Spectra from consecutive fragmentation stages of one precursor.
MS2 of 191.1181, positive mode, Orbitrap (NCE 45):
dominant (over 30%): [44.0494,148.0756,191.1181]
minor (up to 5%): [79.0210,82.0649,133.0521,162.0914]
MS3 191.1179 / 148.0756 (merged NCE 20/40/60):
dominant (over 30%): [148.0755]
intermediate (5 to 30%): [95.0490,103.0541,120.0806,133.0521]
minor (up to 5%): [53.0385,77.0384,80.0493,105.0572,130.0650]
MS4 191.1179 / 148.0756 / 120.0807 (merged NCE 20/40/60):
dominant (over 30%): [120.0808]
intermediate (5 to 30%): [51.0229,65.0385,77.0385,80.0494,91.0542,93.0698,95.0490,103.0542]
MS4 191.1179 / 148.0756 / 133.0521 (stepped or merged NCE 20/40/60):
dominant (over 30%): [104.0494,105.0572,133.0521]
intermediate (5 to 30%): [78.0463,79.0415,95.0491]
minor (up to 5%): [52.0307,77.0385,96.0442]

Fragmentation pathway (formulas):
C11H15N2O+, minus C2H5N gives C9H10NO+, minus CO gives C8H10N+
C11H15N2O+, minus C2H5N gives C9H10NO+, minus CH3 gives C8H7NO+
ADDUCT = [M+H]+
FORMULA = C11H14N2O
SMILES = O=c1cccc2n1CC1CNCC2C1
NAME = Cytisine
REPORTED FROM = Laburnum anagyroides, Baptisia australis, Thermopsis lanceolata and 86 more
